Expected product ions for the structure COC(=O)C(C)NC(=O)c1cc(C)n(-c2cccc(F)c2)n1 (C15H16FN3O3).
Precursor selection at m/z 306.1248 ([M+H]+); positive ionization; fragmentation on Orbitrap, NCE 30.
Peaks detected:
abundant, >30% | 221.0723
less abundant, 5-30% | 203.0617 [C11H8FN2O+]	246.1041 [C13H13FN3O+]
low abundance, <5% | 228.0933 [C13H11FN3+]
